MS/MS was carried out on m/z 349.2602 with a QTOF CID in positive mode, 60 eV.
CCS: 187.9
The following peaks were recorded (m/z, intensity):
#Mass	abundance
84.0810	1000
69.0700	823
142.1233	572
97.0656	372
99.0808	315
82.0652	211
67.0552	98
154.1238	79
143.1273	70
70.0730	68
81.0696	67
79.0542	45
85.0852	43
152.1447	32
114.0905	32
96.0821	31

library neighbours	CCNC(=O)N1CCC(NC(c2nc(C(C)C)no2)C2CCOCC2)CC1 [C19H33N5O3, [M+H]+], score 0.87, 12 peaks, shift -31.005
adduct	[M+H]+
candidate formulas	C19H32N4O2 (+1.1 ppm), C19H40OS2 (+2.5 ppm), C19H37FO2S (+8.9 ppm); 14 CHNOPSFCl formulas within 10 ppm
formula	C19H32N4O2
smiles	CC(C)=CCN1CCC(NC(c2nc(C)no2)C2CCOCC2)CC1
